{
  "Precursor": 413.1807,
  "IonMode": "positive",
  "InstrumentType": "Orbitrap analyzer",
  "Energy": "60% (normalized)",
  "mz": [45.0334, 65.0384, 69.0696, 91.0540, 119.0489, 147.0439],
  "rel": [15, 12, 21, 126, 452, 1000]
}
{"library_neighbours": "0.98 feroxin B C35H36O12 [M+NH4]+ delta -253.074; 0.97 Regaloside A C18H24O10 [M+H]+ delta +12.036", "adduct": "[M+H]+", "candidate_formulas": "C20H28O9 (+0.2 ppm), C11H22F2N10O5 (-2.1 ppm), C11H28ClF3N8OS (-3.2 ppm), C19H31F3O2S2 (+4.0 ppm), C14H24N10O3S (-4.7 ppm); 72 CHNOPSFCl formulas within 5 ppm", "formula": "C20H28O9", "fragments": "147.0439 C9H7O2+; 119.0489 C8H7O+; 91.0540 C7H7+", "diagnostic_ions": "147.0439 = coumaroyl acylium; 91.0540 = benzyl/tropylium", "rdbe": "7", "np_class": "Shikimates and Phenylpropanoids; Phenylpropanoids (C6-C3); Cinnamic acids and derivatives", "smiles": "C(=O)(C=Cc1ccc(O)cc1)OC(C)CC(C)OC1OC(CO)C(O)C(O)C1O"}
